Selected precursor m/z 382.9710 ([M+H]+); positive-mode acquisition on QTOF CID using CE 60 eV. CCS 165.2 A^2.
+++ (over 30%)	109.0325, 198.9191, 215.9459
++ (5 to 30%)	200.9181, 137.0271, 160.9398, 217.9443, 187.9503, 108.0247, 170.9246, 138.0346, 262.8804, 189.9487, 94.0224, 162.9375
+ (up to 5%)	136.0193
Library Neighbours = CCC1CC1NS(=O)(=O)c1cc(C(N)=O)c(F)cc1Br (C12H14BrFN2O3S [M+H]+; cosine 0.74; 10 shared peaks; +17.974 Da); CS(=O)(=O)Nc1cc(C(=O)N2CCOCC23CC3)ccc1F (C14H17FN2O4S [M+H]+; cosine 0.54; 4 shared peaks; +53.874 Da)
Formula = C11H12BrFN2O5S
Fragments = 215.9459 C7H4BrFNO+; 198.9191 C7HBrFO+; 187.9503 C6H4BrFN+
Smiles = COC(=O)CCNS(=O)(=O)c1cc(C(N)=O)c(F)cc1Br
